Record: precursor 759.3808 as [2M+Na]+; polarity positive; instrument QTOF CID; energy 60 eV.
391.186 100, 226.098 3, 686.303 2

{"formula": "C19H24N6O2", "precursor_ion": "C38H48N12NaO4+", "smiles": "CC(C)CN1CC2CN(C(=O)c3ccc(-c4ncn[nH]4)cc3)CCN2C1=O"}
